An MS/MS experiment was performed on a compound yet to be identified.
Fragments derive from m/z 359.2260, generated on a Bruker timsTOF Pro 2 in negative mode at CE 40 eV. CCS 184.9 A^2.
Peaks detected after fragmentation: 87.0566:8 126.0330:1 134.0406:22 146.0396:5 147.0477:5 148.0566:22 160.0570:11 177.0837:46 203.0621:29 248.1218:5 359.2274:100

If [M-H]- is correct, the neutral compound is 359.2260 + 1.0073 = 360.2333 Da.
Accurate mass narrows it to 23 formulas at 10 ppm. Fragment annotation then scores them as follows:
C20H29FN4O +2.0 ppm, 100%
C12H28N10O3 -3.6 ppm, 65%
C13H26F2N10 +6.3 ppm, 82%
C15H32N6O2S +7.0 ppm, 78%
best_formula=C20H29FN4O ppm_error=+2.0 rdbe=8
Fragments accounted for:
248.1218 C13H15FN3O-, loss of C7H13N
203.0621 C11H8FN2O-, loss of C9H20N2
177.0837 C10H10FN2-, loss of C10H18N2O
160.0570 C10H7FN-, loss of C10H21N3O
148.0566 C9H7FN-, loss of C11H21N3O
147.0477 C9H6FN-, loss of C11H22N3O
146.0396 C9H5FN-, loss of C11H23N3O
134.0406 C8H5FN-, loss of C12H23N3O
87.0566 C3H7N2O-, loss of C17H21FN2
Our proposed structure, CCN(CCCN1CCCC1)C(=O)NCCc1c[nH]c2ccc(F)cc12, matches the formula C20H29FN4O.
